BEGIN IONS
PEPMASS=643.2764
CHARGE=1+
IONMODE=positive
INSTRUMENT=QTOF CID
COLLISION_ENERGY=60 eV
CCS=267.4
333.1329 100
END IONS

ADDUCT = [2M+Na]+
NEUTRAL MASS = 310.1430
FORMULA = C17H18N4O2
PRECURSOR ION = C34H36N8NaO4+
RDBE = 11
